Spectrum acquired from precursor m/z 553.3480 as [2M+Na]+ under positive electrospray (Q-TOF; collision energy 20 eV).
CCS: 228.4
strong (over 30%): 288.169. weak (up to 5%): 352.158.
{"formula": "C14H23N3O2", "fragments": "288.169 C14H23N3NaO2+"}
